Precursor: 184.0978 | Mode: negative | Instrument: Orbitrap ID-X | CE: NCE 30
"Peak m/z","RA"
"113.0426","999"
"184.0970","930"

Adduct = [M-H]-
Formula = C9H15NO3
Precursor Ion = C9H14NO3-
